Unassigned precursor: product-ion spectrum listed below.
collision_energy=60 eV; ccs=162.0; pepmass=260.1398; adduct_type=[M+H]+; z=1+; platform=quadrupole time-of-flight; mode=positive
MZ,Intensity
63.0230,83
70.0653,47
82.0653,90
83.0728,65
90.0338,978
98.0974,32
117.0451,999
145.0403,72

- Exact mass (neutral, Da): 259.1321
- The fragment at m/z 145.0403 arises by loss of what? C6H13NO
- Which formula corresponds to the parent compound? C14H17N3O2
- Detected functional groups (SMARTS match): ester, tertiary amine, pyridine, pyrrolidine, imidazole
- Predicted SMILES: CN1CCC(COC(=O)c2ccn3cncc3c2)C1
